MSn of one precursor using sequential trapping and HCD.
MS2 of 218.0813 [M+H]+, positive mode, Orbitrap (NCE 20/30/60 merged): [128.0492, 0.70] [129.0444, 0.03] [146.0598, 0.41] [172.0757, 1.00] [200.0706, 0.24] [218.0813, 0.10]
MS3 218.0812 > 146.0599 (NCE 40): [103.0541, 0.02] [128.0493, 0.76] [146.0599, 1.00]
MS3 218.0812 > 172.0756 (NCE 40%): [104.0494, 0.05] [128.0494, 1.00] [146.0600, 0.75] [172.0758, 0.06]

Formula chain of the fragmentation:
C12H12NO3+ -(C3H4O2)-> C9H8NO+
C12H12NO3+ -(CH2O2)-> C11H10NO+
What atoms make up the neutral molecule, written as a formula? C12H11NO3
Predicted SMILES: c12ccccc1c(=O)n(C(C)C(=O)O)cc2
